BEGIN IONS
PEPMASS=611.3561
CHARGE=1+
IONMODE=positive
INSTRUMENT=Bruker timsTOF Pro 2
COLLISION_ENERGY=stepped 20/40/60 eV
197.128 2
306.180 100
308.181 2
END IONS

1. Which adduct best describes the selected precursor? [2M+H]+
2. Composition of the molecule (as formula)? C16H23N3O3
3. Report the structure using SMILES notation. CCN1CCC2OCCN(C(=O)c3cccc(=O)n3C)C2C1
